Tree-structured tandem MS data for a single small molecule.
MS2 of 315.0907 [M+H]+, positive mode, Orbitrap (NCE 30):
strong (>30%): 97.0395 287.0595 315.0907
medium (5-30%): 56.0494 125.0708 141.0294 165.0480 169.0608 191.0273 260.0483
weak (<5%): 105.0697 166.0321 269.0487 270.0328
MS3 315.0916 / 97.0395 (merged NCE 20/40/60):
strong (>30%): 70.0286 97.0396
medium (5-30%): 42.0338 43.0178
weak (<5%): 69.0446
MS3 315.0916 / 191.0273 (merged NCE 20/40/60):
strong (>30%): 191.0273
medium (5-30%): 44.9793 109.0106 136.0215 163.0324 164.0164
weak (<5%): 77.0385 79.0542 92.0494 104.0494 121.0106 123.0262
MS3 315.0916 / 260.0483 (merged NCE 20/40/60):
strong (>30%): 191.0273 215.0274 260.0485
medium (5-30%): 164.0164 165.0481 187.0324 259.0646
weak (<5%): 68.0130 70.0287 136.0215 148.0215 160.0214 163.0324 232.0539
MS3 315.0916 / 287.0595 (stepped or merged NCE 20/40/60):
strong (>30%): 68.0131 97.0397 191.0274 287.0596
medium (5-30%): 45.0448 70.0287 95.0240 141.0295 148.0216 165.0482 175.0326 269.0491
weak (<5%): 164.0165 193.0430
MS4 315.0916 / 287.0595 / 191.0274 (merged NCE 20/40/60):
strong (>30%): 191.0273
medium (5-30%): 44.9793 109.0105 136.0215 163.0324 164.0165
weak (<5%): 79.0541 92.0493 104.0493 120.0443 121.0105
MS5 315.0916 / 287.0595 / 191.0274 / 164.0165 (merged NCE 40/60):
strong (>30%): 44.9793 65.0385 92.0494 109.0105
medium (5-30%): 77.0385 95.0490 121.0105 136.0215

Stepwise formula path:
C15H15N4O2S+, minus C11H10N2OS gives C4H5N2O+
C15H15N4O2S+, minus C6H8N2O gives C9H7N2OS+
C15H15N4O2S+, minus C3H5N gives C12H10N3O2S+
C15H15N4O2S+, minus C2H4 gives C13H11N4O2S+, minus C4H4N2O gives C9H7N2OS+, minus CHN gives C8H6NOS+
Question: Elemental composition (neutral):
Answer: C15H14N4O2S
Question: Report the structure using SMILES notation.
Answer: CCOc1cc(C(=O)Nc2nc3c(C)cccc3s2)ncn1
Question: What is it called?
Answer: 6-ethoxy-N-(4-methyl-1,3-benzothiazol-2-yl)pyrimidine-4-carboxamide
